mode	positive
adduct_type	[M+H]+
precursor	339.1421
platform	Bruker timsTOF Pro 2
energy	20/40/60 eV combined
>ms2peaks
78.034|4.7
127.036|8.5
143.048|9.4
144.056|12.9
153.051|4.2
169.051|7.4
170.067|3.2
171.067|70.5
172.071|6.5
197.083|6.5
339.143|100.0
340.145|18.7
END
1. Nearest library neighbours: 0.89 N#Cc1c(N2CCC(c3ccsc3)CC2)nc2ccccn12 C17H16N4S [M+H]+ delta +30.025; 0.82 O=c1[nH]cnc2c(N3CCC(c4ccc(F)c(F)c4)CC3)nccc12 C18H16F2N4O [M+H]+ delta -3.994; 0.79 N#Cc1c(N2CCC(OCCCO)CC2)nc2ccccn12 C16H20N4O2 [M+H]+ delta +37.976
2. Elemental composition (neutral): C19H16F2N4
3. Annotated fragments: 171.067 C9H7N4+; 169.051 C9H5N4+; 144.056 C8H6N3+; 143.048 C8H5N3+; 127.036 C7H5F2+
4. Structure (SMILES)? N#Cc1c(N2CCC(c3ccc(F)c(F)c3)CC2)nc2ccccn12
